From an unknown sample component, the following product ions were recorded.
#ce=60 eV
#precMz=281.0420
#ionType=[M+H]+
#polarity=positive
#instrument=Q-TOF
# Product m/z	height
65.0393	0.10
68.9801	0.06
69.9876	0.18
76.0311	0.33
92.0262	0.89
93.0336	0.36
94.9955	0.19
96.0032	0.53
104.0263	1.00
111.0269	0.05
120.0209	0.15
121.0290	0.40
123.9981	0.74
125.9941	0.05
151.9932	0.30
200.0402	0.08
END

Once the [M+H]+ adduct is accounted for, M = 281.0420 - 1.0073 = 280.0347 Da.
Of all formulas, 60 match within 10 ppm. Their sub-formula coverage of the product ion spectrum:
C9H13FN2O3S2 -1.6 ppm, 96%
C12H12N2O2S2 +2.5 ppm, 95%
C11H14ClFO3S +3.9 ppm, 97%
C10H14FO4PS +4.6 ppm, 97%
C9H10F2N2O4S +6.4 ppm, 96%
The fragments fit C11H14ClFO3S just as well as C12H12N2O2S2, but the true formula is C12H12N2O2S2 (+2.5 ppm, RDBE 8).
The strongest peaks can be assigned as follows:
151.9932 C7H4O2S+, loss of C5H9N2S
123.9981 C6H4OS+, loss of C6H9N2OS
104.0263 C7H4O+, loss of C5H9N2OS2
96.0032 C5H4S+, loss of C7H9N2O2S
76.0311 C6H4+, loss of C6H9N2O2S2
Fragment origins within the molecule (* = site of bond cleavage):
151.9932 *C(=O)c1ccc(S(*)=O)cc1
123.9981 *c1ccc(S(*)=O)cc1
104.0263 *C(=O)c1ccc(*)cc1
76.0311 *c1ccc(*)cc1
The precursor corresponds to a C12H12N2O2S2 species with structure Cc1cnc(NC(=O)c2ccc(S(C)=O)cc2)s1.
